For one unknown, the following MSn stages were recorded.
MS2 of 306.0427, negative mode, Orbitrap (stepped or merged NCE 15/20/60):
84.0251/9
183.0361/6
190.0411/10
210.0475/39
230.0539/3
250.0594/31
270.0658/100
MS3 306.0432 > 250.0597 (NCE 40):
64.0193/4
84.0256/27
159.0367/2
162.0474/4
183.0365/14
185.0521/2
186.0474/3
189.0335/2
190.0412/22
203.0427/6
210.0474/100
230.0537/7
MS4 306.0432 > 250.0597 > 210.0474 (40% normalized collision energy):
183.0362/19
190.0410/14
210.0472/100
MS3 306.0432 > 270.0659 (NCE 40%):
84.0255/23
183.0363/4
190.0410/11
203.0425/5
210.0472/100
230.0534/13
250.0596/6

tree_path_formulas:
C12H9ClF4N3- -(ClFH2)-> C12H7F3N3- -(F2H2)-> C12H5FN3-
C12H9ClF4N3- -(ClH)-> C12H8F4N3-
1. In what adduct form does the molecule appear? [M+Cl]-
2. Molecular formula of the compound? C12H9F4N3
3. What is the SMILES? Fc1ccc2ncnc(NC3CC3C(F)(F)F)c2c1
